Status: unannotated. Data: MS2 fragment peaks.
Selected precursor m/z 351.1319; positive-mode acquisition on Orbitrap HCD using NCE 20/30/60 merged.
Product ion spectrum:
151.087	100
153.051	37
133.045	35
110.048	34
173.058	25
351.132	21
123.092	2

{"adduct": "[M+H]+", "formula": "C18H17F3N2O2", "smiles": "CC1CN(C(=O)C(C)c2ccccc2C(F)(F)F)c2cccnc2O1"}
